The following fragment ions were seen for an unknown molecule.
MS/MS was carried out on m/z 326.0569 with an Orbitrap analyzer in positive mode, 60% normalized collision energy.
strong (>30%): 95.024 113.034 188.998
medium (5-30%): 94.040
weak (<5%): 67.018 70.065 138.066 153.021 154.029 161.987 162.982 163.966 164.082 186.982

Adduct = [M+H]+
Neutral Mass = 325.0497
Precursor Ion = C13H14Cl2N5O+
Fragments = 188.998 C7H7Cl2N2+, 95.024 C4H3N2O+, 94.040 C4H4N3+
Formula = C13H13Cl2N5O
Rdbe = 9
Groups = amide, aniline nitrogen, pyridine, piperazine, pyrazole, aryl chloride
Smiles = O=C(c1ccn[nH]1)N1CCN(c2ncc(Cl)cc2Cl)CC1
